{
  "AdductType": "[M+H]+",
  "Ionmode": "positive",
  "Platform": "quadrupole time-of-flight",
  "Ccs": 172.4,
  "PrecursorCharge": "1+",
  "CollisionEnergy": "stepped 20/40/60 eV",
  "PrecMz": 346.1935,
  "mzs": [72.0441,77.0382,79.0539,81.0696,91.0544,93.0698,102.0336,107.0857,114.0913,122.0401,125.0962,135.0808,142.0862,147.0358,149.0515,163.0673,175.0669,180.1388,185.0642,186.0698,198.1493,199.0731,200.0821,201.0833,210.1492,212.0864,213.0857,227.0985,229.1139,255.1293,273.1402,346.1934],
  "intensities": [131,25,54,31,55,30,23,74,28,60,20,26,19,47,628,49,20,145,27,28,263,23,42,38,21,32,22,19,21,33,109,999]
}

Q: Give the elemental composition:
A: C19H24FN3O2
Q: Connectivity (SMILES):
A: CN(C)C(=O)C1CCC(C2CCN(c3cccc(F)c3C#N)CC2)O1
